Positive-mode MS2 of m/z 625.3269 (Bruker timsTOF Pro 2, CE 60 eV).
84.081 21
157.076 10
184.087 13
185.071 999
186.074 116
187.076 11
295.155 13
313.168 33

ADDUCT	[2M+H]+
FORMULA	C17H20N4O2
FRAGMENTS	313.168 C17H21N4O2+, 185.071 C11H9N2O+
SMILES	c1cc(C)nn1-c1ccc(C(=O)NC2CCCCNC2=O)cc1
